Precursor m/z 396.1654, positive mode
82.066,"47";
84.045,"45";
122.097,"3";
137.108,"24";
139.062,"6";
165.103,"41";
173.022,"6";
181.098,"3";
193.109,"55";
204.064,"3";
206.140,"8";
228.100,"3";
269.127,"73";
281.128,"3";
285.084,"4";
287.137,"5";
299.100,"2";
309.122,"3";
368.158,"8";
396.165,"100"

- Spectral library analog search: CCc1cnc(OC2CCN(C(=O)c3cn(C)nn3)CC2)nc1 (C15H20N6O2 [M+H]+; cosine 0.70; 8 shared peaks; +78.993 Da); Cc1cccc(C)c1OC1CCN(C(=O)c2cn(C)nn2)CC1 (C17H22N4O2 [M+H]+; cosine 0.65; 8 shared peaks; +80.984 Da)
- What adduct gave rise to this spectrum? [M+H]+
- Assigned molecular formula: C18H20F3N5O2
- Assigned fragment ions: 269.127 C14H16F3N2+, 206.140 C10H16N5+, 173.022 C8H4F3O+, 84.045 C4H6NO+, 82.066 C5H8N+
- SMILES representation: CN(C(=O)c1ccc(C(F)(F)F)cc1)C1CCN(C(=O)c2cn(C)nn2)CC1
- MS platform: Bruker timsTOF Pro 2
- CE: 20 eV
- Collision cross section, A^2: 192.3
